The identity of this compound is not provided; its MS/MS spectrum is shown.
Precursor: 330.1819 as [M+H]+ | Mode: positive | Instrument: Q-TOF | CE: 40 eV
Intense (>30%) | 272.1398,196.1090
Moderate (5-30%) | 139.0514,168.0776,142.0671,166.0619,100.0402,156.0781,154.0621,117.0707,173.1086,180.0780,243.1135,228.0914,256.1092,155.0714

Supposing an [M+H]+ ion, M works out to 330.1819 - 1.0073 = 329.1746 Da.
With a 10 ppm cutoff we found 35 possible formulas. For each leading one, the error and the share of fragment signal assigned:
C18H23N3O3 +2.1 ppm, 100%
C12H24N7O2P +5.2 ppm, 96%
C11H20FN9O2 +6.8 ppm, 100%
Candidate C18H23N3O3 preferred (+2.1 ppm, RDBE 9); candidates such as C11H20FN9O2 achieve the same coverage only with more heteroatom kinds.
Observed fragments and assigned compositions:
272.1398 C15H18N3O2+, loss of C3H6O
196.1090 C9H14N3O2+, loss of C9H10O
168.0776 C7H10N3O2+, loss of C11H14O
166.0619 C7H8N3O2+, loss of C11H16O
156.0781 C6H10N3O2+, loss of C12H14O
154.0621 C6H8N3O2+, loss of C12H16O
142.0671 C10H8N+, loss of C8H16N2O3
139.0514 C6H7N2O2+, loss of C12H17NO
117.0707 C9H9+, loss of C9H15N3O3
These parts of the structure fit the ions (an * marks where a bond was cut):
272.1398 *C(CN(*)c1nc(OC)cc(OC)n1)c1ccccc1C
168.0776 *CN(*)c1nc(OC)cc(OC)n1
166.0619 *CN(*)c1nc(OC)cc(OC)n1
156.0781 *N(*)c1nc(OC)cc(OC)n1
Result: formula C18H23N3O3, SMILES COc1cc(OC)nc(N2CC(c3ccccc3C)OCC2C)n1
